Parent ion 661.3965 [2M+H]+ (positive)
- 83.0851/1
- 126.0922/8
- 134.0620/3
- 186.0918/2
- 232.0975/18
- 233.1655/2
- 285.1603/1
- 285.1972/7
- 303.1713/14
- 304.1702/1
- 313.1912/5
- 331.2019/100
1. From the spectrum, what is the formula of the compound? C19H26N2O3
2. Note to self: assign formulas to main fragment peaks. 331.2019 C19H27N2O3+, 303.1713 C17H23N2O3+, 285.1972 C18H25N2O+, 232.0975 C13H14NO3+, 126.0922 C7H12NO+
3. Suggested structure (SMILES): Cc1cc(C(=O)N2CCC(C)CC2)ccc1NC(=O)C1(O)CCC1
4. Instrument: Bruker timsTOF Pro 2
5. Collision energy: 60 eV
6. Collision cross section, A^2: 260.0
